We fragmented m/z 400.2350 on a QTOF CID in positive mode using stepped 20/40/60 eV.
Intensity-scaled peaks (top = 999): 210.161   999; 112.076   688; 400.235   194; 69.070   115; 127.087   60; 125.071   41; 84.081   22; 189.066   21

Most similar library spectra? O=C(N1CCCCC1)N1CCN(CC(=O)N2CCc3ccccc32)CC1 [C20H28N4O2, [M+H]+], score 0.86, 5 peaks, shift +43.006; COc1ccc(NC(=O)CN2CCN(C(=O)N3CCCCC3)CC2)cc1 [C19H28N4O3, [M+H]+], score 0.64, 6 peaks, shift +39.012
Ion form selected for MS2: [M+H]+
Formulas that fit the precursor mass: C21H29N5O3 (+1.7 ppm), C20H33NO7 (+5.1 ppm), C19H36F3NS2 (+9.0 ppm); 53 CHNOPSFCl formulas within 10 ppm
Empirical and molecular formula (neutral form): C21H29N5O3
Main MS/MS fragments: 210.161 C11H20N3O+, 112.076 C6H10NO+, 69.070 C5H9+
Peaks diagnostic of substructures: 84.081 = tetrahydropyridinium (piperidine type)
Annotated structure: COc1cc(-c2noc(CN3CCN(C(=O)N4CCCCC4)CC3)n2)ccc1C
Name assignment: 1-{[3-(3-methoxy-4-methylphenyl)-1,2,4-oxadiazol-5-yl]methyl}-4-(piperidine-1-carbonyl)piperazine
